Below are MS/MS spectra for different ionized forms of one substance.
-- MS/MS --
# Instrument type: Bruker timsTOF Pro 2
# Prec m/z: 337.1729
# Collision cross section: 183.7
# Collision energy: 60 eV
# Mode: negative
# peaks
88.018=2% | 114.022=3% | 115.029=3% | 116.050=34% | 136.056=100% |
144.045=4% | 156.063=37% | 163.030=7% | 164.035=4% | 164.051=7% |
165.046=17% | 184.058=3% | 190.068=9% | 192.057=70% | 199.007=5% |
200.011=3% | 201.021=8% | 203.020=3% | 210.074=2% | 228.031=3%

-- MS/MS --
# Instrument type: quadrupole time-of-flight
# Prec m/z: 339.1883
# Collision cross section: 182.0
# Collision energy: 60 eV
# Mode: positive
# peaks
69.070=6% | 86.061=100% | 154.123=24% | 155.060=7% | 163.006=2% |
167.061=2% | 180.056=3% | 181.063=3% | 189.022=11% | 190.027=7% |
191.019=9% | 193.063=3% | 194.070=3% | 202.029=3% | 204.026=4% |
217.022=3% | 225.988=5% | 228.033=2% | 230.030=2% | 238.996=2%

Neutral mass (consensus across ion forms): 338.1802 from 337.1729 as [M-H]-; 338.1810 from 339.1883 as [M+H]+
- Which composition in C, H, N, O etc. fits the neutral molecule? C18H24F2N2O2
- Interpreted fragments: from the [M-H]- precursor, 156.063 C8H8F2N-, 144.045 C9H6NO-, 136.056 C8H7FN-, 116.050 C8H6N-
- Deduced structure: c1(C(C)(F)F)cccc(NC(=O)C2COCCN2CC2CCC2)c1
